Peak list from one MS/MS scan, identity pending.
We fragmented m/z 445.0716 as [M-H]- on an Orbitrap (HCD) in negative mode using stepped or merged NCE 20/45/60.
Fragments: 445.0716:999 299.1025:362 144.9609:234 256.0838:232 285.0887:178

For [M-H]- the neutral molecule weighs 445.0716 + 1.0073 = 446.0789.
182 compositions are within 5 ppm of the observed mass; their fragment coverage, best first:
C11H17F6N4O6P -0.3 ppm, 100%
C17H20Cl2F4N2O3 +0.4 ppm, 100%
C22H20Cl2N2O4 -2.5 ppm, 100%
Tied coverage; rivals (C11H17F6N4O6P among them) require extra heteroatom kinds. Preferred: C22H20Cl2N2O4, -2.5 ppm, RDBE 13.
Identify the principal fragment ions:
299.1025 C16H15N2O4-, loss of C6H4Cl2
256.0838 C14H12N2O3-, loss of C8H7Cl2O
144.9609 C6H3Cl2-, loss of C16H16N2O4
Portions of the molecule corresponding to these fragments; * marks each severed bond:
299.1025 *C(=O)Nc1cc(N2C(=O)C3CCCCC3C2=O)ccc1OC
256.0838 *Nc1cc(N2C(=O)C3CCCCC3C2=O)ccc1O*
144.9609 *c1ccc(Cl)cc1Cl
Assigned: 2,4-dichloro-N-[5-(1,3-dioxooctahydro-2H-isoindol-2-yl)-2-methoxyphenyl]benzamide / C22H20Cl2N2O4 / COc1ccc(N2C(=O)C3CCCCC3C2=O)cc1NC(=O)c1ccc(Cl)cc1Cl
Chiral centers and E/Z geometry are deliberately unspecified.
